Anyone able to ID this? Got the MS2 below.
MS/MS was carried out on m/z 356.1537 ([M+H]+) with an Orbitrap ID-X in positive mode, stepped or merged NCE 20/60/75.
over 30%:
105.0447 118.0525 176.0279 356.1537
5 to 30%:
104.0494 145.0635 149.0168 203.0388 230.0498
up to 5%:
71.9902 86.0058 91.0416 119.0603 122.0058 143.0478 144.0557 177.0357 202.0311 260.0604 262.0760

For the [M+H]+ case the neutral comes to 356.1537 - 1.0073 = 355.1464 Da.
The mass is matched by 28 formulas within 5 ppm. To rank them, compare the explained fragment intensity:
C18H21N5OS -0.7 ppm, 100%
C15H19F2N5O3 +2.3 ppm, 94%
C15H22FN5O2S -3.9 ppm, 89%
C12H20F3N5O4 -0.9 ppm, 74%
Fragment-based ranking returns C18H21N5OS; error = -0.7 ppm, RDBE = 11.
Main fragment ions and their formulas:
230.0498 C10H8N5S+, loss of C8H14O
203.0388 C9H7N4S+, loss of C9H15NO
Parts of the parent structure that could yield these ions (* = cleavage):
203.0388 *c1nn2cc(-c3cccnc3)nc2s1
Candidate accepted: c1cncc(-c2cn3nc(N4CCOC5(CCCCC5)C4)sc3n2)c1, C18H21N5OS.
